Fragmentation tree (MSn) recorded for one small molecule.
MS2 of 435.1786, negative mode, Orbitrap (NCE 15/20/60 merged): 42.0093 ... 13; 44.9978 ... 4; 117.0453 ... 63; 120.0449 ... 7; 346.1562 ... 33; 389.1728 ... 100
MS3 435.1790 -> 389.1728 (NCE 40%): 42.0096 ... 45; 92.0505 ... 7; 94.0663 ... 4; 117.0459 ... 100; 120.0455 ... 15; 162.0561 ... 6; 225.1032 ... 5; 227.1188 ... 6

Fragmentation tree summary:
C22H23N6O4- -(CH2O2)-> C21H21N6O2-
{"adduct": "[M+HCOO]-", "formula": "C21H22N6O2", "smiles": "O=C(NCc1nnnn1-c1ccccc1)C1CCCCN1C(=O)c1ccccc1"}
